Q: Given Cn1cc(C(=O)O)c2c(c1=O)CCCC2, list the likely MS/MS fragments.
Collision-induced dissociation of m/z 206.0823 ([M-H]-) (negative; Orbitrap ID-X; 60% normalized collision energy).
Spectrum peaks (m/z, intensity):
134.060 100
146.060 56
147.068 46
